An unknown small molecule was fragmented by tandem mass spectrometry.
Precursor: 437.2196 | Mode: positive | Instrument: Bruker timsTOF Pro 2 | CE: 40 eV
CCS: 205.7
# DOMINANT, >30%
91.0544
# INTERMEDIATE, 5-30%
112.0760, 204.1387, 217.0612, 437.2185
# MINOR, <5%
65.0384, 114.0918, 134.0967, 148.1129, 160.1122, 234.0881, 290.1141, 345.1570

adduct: [M+H]+
neutral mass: 436.2111
precursor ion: C24H29N4O4+
fragments: 290.1141 C14H16N3O4+, 217.0612 C11H9N2O3+, 204.1387 C13H18NO+, 112.0760 C6H10NO+, 91.0544 C7H7+
diagnostic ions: 91.0544 = benzyl/tropylium
formula: C24H28N4O4
rdbe: 13
groups: amide, methoxy, tertiary amine, benzene ring
smiles: COCc1nnc(-c2cccc(C(=O)NCC3CN(Cc4ccccc4)CCCO3)c2)o1
